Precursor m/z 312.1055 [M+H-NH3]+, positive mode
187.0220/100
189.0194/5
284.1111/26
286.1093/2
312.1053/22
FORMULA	C18H20N2O2S
PRECURSOR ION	C18H18NO2S+
FRAGMENTS	284.1111 C17H18NOS+; 187.0220 C11H7OS+
GROUPS	amide; benzene ring; thiophene
SMILES	NC(=O)C1(CNC(=O)c2sccc2-c2ccccc2)CCCC1
NAME	N-[(1-carbamoylcyclopentyl)methyl]-3-phenylthiophene-2-carboxamide
INSTRUMENT	Bruker timsTOF Pro 2
COLLISION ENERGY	20 eV
CCS	169.6
